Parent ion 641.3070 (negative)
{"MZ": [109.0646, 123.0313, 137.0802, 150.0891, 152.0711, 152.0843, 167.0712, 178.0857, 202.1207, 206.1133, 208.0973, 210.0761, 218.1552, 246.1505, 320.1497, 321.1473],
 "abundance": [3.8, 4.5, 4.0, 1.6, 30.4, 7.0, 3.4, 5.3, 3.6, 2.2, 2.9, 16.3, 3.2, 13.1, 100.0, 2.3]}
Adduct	[2M-H]-
Formula	C17H23NO5
Precursor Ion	C34H45N2O10-
Rdbe	7
Groups	carboxylic acid, amide, furan
Smiles	o1ccc(C(=O)NC2CCOC3(C2)CC(C(=O)O)C3)c1CCC
Instrument	Bruker timsTOF Pro 2
Collision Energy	60 eV
Ccs	248.0
